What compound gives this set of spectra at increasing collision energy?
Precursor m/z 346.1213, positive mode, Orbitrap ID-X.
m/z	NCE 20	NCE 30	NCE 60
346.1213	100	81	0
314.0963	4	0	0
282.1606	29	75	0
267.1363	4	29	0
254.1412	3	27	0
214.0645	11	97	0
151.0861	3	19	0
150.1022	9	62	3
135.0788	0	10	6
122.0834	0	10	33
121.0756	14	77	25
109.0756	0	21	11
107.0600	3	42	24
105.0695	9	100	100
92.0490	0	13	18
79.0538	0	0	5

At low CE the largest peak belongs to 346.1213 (C17H20N3O3S+); by high CE, 105.0695 (C8H9+) is largest.
- The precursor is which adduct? [M+H]+
- Neutral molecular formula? C17H19N3O3S
- Structural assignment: S1(=O)(=O)N(C)c2ccc(NC(=O)C(C)c3ccccc3)cc2N1C
